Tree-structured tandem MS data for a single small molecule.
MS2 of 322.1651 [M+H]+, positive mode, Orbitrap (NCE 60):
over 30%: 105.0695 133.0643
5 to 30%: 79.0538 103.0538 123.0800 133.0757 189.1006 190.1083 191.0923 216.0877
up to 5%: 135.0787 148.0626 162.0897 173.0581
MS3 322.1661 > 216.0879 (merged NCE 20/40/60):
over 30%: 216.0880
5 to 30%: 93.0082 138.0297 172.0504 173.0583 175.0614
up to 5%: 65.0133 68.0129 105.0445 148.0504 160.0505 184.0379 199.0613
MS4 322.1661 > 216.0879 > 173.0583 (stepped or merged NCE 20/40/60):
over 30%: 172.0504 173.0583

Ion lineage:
C18H20N5O+ -(C8H10)-> C10H10N5O+ -(CH3N2)-> C9H7N3O+
Give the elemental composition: C18H19N5O. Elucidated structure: Cc1ccc(C)c(C(=O)Nc2cnc(-n3nc(C)cc3C)nc2)c1.
